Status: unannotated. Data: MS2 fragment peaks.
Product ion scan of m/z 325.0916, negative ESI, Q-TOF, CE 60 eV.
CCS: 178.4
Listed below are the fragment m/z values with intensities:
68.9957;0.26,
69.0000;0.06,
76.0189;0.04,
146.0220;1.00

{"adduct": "[M-H]-", "formula": "C14H13F3N4O2", "smiles": "N(Cc1cc2n(n1)CCCO2)C(=O)c1ccc(C(F)(F)F)nc1"}
